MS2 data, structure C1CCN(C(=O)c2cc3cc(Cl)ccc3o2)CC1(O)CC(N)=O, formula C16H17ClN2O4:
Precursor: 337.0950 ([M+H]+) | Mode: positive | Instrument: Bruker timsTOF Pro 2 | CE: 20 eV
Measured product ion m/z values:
112.076 4 [C6H10NO+] | 124.076 10 [C7H10NO+] | 141.103 5 [C7H13N2O+] | 167.083 5 | 178.990 10 [C9H4ClO2+] | 185.093 2 [C8H13N2O3+] | 274.064 43 [C15H13ClNO2+] | 301.074 5 [C16H14ClN2O2+] | 302.059 100 [C16H13ClNO3+] | 319.085 94 [C16H16ClN2O3+] | 337.096 46 [C16H18ClN2O4+]
